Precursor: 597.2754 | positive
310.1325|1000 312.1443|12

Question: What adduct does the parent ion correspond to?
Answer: [2M+Na]+
Question: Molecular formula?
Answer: C16H18FN3O
Question: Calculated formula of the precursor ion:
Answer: C32H36F2N6NaO2+
Question: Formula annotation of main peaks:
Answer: 310.1325 C16H18FN3NaO+
Question: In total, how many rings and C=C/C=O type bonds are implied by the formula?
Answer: 9
Question: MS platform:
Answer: Bruker timsTOF Pro 2
Question: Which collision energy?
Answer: 40 eV
Question: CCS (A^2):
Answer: 234.3
